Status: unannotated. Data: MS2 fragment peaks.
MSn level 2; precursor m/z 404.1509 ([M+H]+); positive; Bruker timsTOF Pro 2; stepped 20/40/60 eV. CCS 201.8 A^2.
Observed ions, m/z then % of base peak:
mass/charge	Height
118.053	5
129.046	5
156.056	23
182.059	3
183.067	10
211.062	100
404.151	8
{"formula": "C17H21N7O3S", "smiles": "CN(C)S(=O)(=O)N1CCN(C(=O)c2ccc(-n3ncc(C#N)c3N)cc2)CC1"}
